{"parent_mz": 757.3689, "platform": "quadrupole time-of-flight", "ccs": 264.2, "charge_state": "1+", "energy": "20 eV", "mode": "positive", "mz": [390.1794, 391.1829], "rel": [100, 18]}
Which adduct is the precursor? [2M+Na]+. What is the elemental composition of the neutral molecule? C21H25N3O3.
